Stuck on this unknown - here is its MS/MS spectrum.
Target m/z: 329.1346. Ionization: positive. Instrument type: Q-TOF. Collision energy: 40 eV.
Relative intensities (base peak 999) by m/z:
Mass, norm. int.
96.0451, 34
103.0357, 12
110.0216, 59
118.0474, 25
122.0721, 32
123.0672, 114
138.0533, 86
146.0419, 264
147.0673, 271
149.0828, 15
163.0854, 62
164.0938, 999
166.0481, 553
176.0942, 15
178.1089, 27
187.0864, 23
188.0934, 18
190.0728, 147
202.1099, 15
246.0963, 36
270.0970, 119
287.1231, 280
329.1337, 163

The [M+H]+ assignment implies a neutral mass of 329.1346 - 1.0073 = 328.1273 Da.
formula_candidates=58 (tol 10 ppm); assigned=C13H15F3N6O; error=+4.2 ppm; rdbe=8
Candidate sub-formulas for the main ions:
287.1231 C11H14F3N6+, loss of C2H2O
270.0970 C11H11F3N5+, loss of C2H5NO
166.0481 C6H7F3NO+, loss of C7H9N5
146.0419 C6H6F2NO+, loss of C7H10FN5
138.0533 C5H7F3N+, loss of C8H9N5O
110.0216 C3H3F3N+, loss of C10H13N5O
96.0451 C5H6NO+, loss of C8H10F3N5
Observed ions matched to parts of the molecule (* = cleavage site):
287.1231 *C(CN(*)CC(F)(F)F)Nc1nc(C)nc2c1cnn2C
166.0481 *C1CC(=O)N(CC(F)(F)F)C1
110.0216 *CN(*)CC(F)(F)F
96.0451 *CN1CC(*)CC1=O
We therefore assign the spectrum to Cc1nc(NC2CC(=O)N(CC(F)(F)F)C2)c2cnn(C)c2n1, a compound of formula C13H15F3N6O.
